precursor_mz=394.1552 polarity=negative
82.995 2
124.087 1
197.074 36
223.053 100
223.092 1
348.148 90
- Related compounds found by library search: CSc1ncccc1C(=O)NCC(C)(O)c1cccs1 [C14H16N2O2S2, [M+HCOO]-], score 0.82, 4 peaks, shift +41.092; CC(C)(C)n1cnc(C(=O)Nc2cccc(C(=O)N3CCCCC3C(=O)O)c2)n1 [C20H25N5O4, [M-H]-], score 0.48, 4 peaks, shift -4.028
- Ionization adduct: [M+HCOO]-
- What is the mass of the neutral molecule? 349.1572
- Predicted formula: C16H23N5O2S
- Index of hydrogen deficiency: 8
- Detected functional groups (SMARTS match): amide, urea, thiophene, pyrazole
- Enter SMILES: CCCn1nccc1NC(=O)NC(CC)C(=O)NCc1cccs1
- MS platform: Orbitrap ID-X
- Collision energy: merged NCE 15/20/60
